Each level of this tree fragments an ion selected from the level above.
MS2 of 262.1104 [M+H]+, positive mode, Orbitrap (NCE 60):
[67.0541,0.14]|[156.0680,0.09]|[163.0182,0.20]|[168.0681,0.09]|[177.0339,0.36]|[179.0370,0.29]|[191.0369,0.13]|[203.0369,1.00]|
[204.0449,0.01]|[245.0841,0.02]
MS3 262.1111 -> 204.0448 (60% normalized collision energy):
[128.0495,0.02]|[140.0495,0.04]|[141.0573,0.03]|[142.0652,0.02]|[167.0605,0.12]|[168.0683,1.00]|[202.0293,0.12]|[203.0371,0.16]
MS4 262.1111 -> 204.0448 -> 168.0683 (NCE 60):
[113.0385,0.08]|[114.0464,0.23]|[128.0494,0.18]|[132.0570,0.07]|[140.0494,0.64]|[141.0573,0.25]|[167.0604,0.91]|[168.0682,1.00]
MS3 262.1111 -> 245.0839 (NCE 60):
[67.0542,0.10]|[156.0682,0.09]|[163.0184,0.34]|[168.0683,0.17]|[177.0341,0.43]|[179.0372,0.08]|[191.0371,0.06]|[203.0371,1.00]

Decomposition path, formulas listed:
C14H17ClN3+ -(C3H8N)-> C11H9ClN2+ -(ClH)-> C11H8N2+
C14H17ClN3+ -(H3N)-> C14H14ClN2+
Deduce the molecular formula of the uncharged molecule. C14H16ClN3
Annotation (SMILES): NC(CNc1ccnc2cc(Cl)ccc12)C1CC1
